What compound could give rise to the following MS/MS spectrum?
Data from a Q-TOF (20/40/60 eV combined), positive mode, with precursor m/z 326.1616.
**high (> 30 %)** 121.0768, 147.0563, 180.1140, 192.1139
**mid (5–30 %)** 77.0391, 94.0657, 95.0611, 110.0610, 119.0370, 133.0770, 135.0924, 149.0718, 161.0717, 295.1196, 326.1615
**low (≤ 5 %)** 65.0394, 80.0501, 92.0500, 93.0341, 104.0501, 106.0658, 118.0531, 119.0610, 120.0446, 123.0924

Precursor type [M+H]+; M(neutral) = 326.1616 - 1.0073 = 325.1543 Da.
Note: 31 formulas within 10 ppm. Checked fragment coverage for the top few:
C17H19N5O2 +1.4 ppm, 100%
C14H20FN5O3 -2.1 ppm, 97%
C15H24N3O3P -3.7 ppm, 97%
C16H24ClN3O2 -4.2 ppm, 97%
On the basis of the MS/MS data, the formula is C17H19N5O2 (+1.4 ppm; 11 rings and double bonds).
Can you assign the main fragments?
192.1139 C10H14N3O+, loss of C7H6N2O
180.1140 C9H14N3O+, loss of C8H6N2O
161.0717 C9H9N2O+, loss of C8H11N3O
149.0718 C8H9N2O+, loss of C9H11N3O
147.0563 C8H7N2O+, loss of C9H13N3O
133.0770 C8H9N2+, loss of C9H11N3O2
121.0768 C7H9N2+, loss of C10H11N3O2
110.0610 C6H8NO+, loss of C11H12N4O
95.0611 C5H7N2+, loss of C12H13N3O2
Identified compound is (4S,5R)-4-{[(1,3-benzoxazol-2-yl)amino]methyl}-1-methyl-5-(1-methyl-1H-pyrazol-4-yl)pyrrolidin-2-one; C17H19N5O2; CN1C(=O)CC(CNc2nc3ccccc3o2)C1c1cnn(C)c1
